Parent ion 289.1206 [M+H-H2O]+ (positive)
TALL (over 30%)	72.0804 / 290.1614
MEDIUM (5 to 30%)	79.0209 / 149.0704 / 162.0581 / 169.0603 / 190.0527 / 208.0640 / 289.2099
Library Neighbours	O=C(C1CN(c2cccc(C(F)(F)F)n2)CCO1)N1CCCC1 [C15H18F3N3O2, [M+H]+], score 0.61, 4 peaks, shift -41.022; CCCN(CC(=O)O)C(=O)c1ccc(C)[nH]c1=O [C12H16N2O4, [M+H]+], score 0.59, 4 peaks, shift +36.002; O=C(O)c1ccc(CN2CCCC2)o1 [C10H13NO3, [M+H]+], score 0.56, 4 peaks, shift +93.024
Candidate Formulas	C10H19ClF4N4 (+1.5 ppm), C15H19ClN4O (-2.8 ppm), C12H22N2O5S (-3.4 ppm), C12H19FN2O6 (+3.8 ppm); 22 CHNOPSFCl formulas within 5 ppm
Formula	C12H22N2O5S
Rdbe	3
Smiles	CCCN(CC(=O)O)C(=O)C1CCN(S(C)(=O)=O)CC1
Instrument	Orbitrap ID-X
Collision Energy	20% (normalized)
